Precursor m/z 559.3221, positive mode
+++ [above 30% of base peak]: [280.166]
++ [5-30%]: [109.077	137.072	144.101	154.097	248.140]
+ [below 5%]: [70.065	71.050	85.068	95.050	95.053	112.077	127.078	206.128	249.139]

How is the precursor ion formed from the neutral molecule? [2M+H]+
Formula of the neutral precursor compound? C14H21N3O3
Calculated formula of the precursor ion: C28H43N6O6+
Determine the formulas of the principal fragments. 280.166 C14H22N3O3+; 248.140 C13H18N3O2+; 109.077 C6H9N2+
Which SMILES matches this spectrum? COC(=O)CC1(NC(=O)Cc2c(C)n[nH]c2C)CCC1
Which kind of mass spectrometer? Bruker timsTOF Pro 2
Collision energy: 20/40/60 eV combined
Collision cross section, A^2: 231.9
